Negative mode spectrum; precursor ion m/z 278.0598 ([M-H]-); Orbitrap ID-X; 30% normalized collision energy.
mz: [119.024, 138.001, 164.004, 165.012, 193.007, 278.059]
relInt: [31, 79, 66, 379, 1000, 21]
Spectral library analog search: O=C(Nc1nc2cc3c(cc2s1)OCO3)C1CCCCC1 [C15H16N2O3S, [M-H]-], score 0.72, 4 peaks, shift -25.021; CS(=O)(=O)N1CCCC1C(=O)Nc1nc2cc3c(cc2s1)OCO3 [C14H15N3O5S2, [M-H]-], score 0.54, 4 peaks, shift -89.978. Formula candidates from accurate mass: C9H17ClF3NOS (-0.3 ppm), C12H13N3O3S (-2.5 ppm), C12H16ClF2NS (+3.8 ppm), C20H9NO (-4.8 ppm); 20 CHNOPSFCl formulas within 5 ppm. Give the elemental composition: C12H13N3O3S. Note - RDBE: 8. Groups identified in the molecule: urea, benzene ring, thiazole. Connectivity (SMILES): CC(C)NC(=O)Nc1nc2cc3c(cc2s1)OCO3.
